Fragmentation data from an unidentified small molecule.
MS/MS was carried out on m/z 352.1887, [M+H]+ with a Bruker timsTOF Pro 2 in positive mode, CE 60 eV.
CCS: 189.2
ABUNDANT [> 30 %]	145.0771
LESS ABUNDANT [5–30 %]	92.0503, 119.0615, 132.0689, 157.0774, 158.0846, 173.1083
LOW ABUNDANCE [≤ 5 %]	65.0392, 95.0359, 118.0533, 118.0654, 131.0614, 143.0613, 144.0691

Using [M+H]+, the arithmetic 352.1887 - 1.0073 gives 351.1814 Da for M.
Exam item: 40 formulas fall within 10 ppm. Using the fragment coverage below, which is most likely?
C15H22FN7O2 -1.4 ppm, 100%
C18H21N7O +1.9 ppm, 100%
C16H26N5O2P -2.8 ppm, 100%
Coverage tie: C18H21N7O and C15H22FN7O2. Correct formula C18H21N7O, mass error +1.9 ppm, RDBE 12.
Proposed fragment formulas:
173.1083 C11H13N2+, loss of C7H9N5O
158.0846 C10H10N2+, loss of C8H12N5O
157.0774 C10H9N2+, loss of C8H13N5O
145.0771 C9H9N2+, loss of C9H13N5O
119.0615 C7H7N2+, loss of C11H15N5O
Spectrum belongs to N-[1-(1-ethyl-1H-1,3-benzodiazol-2-yl)ethyl]-5-(methoxymethyl)-[1,2,4]triazolo[1,5-a]pyrimidin-7-amine (C18H21N7O); structure given as CCn1c(C(C)Nc2cc(COC)nc3ncnn23)nc2ccccc21.
